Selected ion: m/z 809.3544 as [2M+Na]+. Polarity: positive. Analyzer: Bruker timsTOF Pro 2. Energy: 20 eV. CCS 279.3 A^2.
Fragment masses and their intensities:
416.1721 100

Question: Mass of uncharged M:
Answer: 393.1819
Question: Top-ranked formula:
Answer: C20H28ClN3O3
